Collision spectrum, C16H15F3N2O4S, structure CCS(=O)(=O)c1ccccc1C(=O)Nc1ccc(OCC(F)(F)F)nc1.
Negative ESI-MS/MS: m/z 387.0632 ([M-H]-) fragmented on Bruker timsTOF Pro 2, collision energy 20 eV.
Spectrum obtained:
faint: 108.033 / 171.037. moderate: 191.044 / 387.062. intense: 195.012.
Collision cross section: 187.8
